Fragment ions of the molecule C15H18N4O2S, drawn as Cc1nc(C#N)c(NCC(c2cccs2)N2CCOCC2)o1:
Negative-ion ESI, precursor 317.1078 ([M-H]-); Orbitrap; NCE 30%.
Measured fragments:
106.0042 7
121.0276 100
122.0354 9
317.1073 5
